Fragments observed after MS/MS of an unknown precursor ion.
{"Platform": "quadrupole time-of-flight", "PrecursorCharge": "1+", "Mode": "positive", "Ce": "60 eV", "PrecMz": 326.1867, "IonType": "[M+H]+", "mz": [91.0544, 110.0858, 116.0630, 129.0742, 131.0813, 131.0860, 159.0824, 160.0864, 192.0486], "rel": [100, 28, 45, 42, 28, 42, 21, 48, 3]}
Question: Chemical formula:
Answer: C19H23N3O2
Question: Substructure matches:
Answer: amide, methoxy, benzene ring, pyrrolidine, imidazole
Question: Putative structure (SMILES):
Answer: COC1CC(c2ncc[nH]2)N(C(=O)c2cccc3c2CCCC3)C1
